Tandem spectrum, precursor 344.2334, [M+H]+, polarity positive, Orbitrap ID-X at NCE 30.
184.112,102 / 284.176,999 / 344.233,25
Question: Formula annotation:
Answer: C20H29N3O2
Question: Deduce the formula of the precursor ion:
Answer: C20H30N3O2+
Question: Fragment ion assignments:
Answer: 284.176 C17H22N3O+; 184.112 C13H14N+
